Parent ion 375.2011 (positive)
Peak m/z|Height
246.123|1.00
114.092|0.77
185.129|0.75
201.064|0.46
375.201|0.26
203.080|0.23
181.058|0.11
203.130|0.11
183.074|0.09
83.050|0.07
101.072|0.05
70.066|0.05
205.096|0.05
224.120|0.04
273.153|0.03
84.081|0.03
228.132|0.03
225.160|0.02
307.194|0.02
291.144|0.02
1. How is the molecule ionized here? [M+H]+
2. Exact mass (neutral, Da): 374.1930
3. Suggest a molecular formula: C17H25F3N4O2
4. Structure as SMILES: CN(CC(=O)NC1CCOCC1)CC1CCc2nc(C(F)(F)F)cn2C1
5. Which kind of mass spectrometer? Bruker timsTOF Pro 2
6. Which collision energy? 40 eV
7. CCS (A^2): 184.1
